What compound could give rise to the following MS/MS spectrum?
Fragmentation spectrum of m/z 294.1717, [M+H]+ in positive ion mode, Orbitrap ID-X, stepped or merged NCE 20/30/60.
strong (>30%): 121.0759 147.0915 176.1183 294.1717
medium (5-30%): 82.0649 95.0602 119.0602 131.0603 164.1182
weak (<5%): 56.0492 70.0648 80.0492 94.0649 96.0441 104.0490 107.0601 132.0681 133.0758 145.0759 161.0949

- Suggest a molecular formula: C17H19N5
- Structure, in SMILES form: c1ccc(N2CCN(Cc3nc4ccccc4[nH]3)CC2)nc1
